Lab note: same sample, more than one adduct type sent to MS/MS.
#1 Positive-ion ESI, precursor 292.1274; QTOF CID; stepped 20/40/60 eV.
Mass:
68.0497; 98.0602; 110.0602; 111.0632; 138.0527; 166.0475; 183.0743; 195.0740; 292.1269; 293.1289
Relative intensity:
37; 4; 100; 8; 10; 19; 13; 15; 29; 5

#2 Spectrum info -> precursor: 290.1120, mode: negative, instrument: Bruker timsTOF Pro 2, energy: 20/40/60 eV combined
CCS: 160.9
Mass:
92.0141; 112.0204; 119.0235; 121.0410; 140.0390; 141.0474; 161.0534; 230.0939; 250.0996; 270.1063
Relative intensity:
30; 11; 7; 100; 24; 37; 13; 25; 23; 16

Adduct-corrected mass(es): 291.1201 from 292.1274 as [M+H]+, 291.1193 from 290.1120 as [M-H]-.
MolecularFormula:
C12H16F3N3O2
Which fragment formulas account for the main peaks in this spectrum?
from the [M-H]- precursor, 230.0939 C12H12N3O2-, 141.0474 C6H6FN2O-, 140.0390 C6H5FN2O-, 121.0410 C6H5N2O-, 92.0141 C5H2NO-
Proposed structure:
Cc1noc(C)c1CNC(=O)C1CNCC1C(F)(F)F
